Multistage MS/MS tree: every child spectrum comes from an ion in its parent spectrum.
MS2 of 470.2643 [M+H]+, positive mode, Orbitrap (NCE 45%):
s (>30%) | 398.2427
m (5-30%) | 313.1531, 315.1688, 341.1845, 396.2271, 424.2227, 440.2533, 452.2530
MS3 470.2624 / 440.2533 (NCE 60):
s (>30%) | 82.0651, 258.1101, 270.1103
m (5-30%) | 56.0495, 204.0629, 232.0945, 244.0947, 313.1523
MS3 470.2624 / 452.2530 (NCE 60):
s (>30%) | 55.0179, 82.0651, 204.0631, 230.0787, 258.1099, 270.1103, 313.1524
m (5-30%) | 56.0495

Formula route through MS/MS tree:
C22H32N9O3+, minus CH2O gives C21H30N9O2+
C22H32N9O3+, minus H2O gives C22H30N9O2+
Question: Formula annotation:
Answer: C22H31N9O3
Question: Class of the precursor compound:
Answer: Organoheterocyclic compounds > Piperidines > N-acylpiperidines
Question: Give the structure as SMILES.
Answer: CCn1nc(C2CCN(C(=O)CCO)CC2)nc1-c1cnc(N)c(-c2nnc(C(C)(C)C)o2)n1
